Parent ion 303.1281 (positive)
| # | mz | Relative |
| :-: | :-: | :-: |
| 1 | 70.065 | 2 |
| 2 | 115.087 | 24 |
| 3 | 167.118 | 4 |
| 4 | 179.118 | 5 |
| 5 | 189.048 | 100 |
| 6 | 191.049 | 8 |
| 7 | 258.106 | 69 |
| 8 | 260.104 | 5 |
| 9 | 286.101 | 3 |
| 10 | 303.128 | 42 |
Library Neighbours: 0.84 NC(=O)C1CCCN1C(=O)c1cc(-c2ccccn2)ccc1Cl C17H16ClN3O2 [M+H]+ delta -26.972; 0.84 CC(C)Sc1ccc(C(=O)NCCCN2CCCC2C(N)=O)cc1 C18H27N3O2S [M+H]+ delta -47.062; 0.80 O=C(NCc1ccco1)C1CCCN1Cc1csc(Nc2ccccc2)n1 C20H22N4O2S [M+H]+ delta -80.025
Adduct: [M+H]+
Neutral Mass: 302.1201
Formula: C15H18N4OS
Precursor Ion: C15H19N4OS+
Fragments: 258.106 C14H16N3S+, 189.048 C10H9N2S+, 115.087 C5H11N2O+
Name: 1-{[2-(phenylamino)-1,3-thiazol-4-yl]methyl}pyrrolidine-2-carboxamide
Smiles: NC(=O)C1CCCN1Cc1csc(Nc2ccccc2)n1
Instrument: Bruker timsTOF Pro 2
Collision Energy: 20 eV
Ccs: 169.7
